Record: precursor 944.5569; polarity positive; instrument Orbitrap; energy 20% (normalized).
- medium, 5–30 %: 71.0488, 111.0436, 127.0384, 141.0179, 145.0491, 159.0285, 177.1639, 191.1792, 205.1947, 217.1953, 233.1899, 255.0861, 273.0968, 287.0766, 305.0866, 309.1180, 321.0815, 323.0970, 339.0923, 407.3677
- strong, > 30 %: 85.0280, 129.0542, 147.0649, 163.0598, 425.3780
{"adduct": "[M+NH4]+", "neutral_mass": "926.5239", "formula": "C48H78O17", "class": "Lipids and lipid-like molecules > Prenol lipids > Terpene glycosides", "np_class": "Terpenoids > Triterpenoids", "groups": "carboxylic acid; alcohol; glycoside", "smiles": "CC1OC(OC2C(OC3C(OC4CCC5(C)C(CCC6(C)C5CC=C5C7CC(C)(C)CC(O)C7(C)CCC56C)C4(C)C)OC(C(=O)O)C(O)C3O)OC(CO)C(O)C2O)C(O)C(O)C1O"}
